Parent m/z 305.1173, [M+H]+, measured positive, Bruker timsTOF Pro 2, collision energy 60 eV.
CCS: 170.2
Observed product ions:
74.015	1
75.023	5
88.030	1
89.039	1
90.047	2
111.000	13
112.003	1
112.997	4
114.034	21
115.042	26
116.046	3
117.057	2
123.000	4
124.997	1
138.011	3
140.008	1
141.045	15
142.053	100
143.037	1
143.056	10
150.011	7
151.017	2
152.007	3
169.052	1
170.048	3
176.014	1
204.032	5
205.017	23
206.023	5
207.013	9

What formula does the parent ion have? C15H18ClN4O+
Fragment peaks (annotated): 205.017 C10H6ClN2O+, 142.053 C9H6N2+, 141.045 C9H5N2+
m/z 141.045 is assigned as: C9H5N2+
Interpret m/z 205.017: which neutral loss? C5H12N2
Provide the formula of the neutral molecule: C15H17ClN4O
RDBE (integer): 9
Anyone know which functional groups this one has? amide; secondary amine; benzene ring; piperazine; pyrazole; aryl chloride
Name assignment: 1-[1-(2-chlorophenyl)-1H-pyrazole-3-carbonyl]-2-methylpiperazine
In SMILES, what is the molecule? CC1CNCCN1C(=O)c1ccn(-c2ccccc2Cl)n1
